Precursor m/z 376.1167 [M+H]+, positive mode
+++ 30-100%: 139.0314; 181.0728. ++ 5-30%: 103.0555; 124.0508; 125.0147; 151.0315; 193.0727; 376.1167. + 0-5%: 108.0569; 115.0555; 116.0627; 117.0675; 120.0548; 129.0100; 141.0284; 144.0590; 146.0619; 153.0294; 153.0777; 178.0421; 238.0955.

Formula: C17H18ClN5O3
Fragments: 193.0727 C8H9N4O2+, 181.0728 C7H9N4O2+, 139.0314 C8H8Cl+, 125.0147 C7H6Cl+, 103.0555 C8H7+
Smiles: c1ccc(C(C)NC(=O)Cn2cnc3c2c(=O)n(C)c(=O)n3C)cc1Cl
Instrument: Bruker timsTOF Pro 2
Collision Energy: 40 eV
Ccs: 179.0
